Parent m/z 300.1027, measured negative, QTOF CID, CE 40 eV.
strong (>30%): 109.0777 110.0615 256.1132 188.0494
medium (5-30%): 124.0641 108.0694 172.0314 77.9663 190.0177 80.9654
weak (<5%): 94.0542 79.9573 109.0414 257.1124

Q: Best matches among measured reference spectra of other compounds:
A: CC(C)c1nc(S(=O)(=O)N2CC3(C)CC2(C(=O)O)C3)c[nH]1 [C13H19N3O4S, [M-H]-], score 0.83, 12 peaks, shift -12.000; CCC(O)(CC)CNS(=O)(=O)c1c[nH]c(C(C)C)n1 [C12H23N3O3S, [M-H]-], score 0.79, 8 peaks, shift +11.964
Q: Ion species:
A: [M-H]-
Q: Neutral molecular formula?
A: C12H19N3O4S
Q: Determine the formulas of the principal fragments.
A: 256.1132 C11H18N3O2S-, 110.0615 C6H8NO-, 109.0777 C6H9N2-
Q: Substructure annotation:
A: carboxylic acid; sulfonamide; piperidine; imidazole
Q: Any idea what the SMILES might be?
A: CC(C)c1nc(S(=O)(=O)N2CCCC(C(=O)O)C2)c[nH]1
Q: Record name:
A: (3R)-1-{[2-(propan-2-yl)-1H-imidazol-4-yl]sulfonyl}piperidine-3-carboxylic acid
